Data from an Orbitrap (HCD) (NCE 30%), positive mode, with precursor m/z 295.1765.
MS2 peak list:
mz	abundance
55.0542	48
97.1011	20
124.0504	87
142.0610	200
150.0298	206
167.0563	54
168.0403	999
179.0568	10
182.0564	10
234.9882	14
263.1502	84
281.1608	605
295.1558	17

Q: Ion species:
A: [M+H]+
Q: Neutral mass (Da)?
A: 294.1692
Q: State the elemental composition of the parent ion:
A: C14H23N4O3+
Q: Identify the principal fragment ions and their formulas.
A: 281.1608 C13H21N4O3+, 263.1502 C13H19N4O2+, 168.0403 C6H6N3O3+, 167.0563 C6H7N4O2+, 150.0298 C6H4N3O2+, 142.0610 C5H8N3O2+, 124.0504 C5H6N3O+, 55.0542 C4H7+
Q: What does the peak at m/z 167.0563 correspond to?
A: C6H7N4O2+
Q: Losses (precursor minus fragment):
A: CH4O (methanol) to 263.1502
Q: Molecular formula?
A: C14H22N4O3
Q: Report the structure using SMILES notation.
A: COC(=O)c1cc(NC(=O)NCC2(C(C)C)CC2)n(C)n1
